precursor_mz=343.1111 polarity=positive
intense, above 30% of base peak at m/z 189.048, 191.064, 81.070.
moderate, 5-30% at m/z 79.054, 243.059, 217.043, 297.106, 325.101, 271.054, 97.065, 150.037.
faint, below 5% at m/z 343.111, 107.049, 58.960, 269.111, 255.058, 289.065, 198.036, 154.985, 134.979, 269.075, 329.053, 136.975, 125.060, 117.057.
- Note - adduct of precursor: [M+H]+
- Exact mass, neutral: 342.1038
- Proposed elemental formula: C18H18N2O3S
- What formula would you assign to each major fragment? 191.064 C10H11N2S+; 189.048 C10H9N2S+; 81.070 C6H9+
- Detected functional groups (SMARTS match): carboxylic acid, amide, benzene ring, thiazole
- Structure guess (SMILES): Cc1nc(-c2ccc(NC(=O)C3CC=CCC3C(=O)O)cc2)cs1
- Which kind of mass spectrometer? Orbitrap ID-X
- CE: NCE 45
